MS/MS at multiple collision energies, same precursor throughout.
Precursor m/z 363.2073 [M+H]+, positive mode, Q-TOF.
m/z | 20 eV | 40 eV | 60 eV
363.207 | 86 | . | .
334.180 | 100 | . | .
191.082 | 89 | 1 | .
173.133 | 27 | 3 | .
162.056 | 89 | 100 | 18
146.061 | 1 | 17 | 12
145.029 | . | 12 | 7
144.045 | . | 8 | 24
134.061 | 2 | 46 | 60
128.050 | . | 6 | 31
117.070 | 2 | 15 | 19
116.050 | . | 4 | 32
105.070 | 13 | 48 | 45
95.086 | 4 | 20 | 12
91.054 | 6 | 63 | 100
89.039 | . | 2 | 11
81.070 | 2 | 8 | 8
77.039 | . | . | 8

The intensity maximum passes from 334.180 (C22H24NO2+) at low energy to 91.054 (C7H7+) at high energy.
Main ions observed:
334.180 C22H24NO2+; 191.082 C10H11N2O2+; 173.133 C13H17+; 162.056 C9H8NO2+; 146.061 C9H8NO+; 145.029 C9H5O2+; 144.045 C9H6NO+; 134.061 C8H8NO+
Candidate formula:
C23H26N2O2
Can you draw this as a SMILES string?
CC1(c2ccccc2)CCC(NC(=O)C2CNC(=O)c3ccccc32)CC1
